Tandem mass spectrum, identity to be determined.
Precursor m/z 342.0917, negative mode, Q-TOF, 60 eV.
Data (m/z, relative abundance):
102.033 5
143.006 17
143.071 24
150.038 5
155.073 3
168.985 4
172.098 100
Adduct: [M-H]-
Formula: C16H19ClFNO4
Smiles: C(CNC(=O)Cc1ccc(F)cc1Cl)(C(=O)O)C1CCOCC1
